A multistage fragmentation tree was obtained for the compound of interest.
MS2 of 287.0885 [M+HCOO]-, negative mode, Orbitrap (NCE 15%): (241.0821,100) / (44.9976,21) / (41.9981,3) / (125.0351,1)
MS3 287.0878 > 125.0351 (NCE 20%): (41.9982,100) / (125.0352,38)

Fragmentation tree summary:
C11H15N2O7- -(C6H10O5)-> C5H5N2O2-
Elemental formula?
C10H14N2O5
Class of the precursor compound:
Pyrimidine 2-deoxyribonucleosides
Which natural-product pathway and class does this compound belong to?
Carbohydrates > Nucleosides
Give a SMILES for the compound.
Cc1cn(C2CC(O)C(CO)O2)c(=O)[nH]c1=O
Identified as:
Telbivudine
Which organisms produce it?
Streptomyces piomogenus, Homo sapiens, Fritillaria thunbergii, Fritillaria przewalskii, among others
